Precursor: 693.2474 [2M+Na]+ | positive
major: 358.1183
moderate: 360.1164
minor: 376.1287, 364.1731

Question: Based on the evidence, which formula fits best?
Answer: C18H22ClNO3
Question: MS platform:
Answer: Bruker timsTOF Pro 2
Question: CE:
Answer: 20 eV
Question: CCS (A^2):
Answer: 261.5
